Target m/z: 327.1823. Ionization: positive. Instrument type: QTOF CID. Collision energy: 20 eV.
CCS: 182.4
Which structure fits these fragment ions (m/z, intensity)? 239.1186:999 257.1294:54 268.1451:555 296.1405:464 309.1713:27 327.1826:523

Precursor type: [M+H]+. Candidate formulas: C13H25F3N4S (-0.5 ppm), C12H28Cl2N6 (-0.7 ppm), C9H24FN8O2P (+2.0 ppm), C18H22N4O2 (+2.3 ppm); 33 CHNOPSFCl formulas within 10 ppm. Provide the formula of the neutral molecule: C18H22N4O2. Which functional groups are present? amide; benzene ring; imidazole. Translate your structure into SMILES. C(NC(=O)c1nc(-c2ccccc2)n2c1CCCCC2)C(=O)NC.
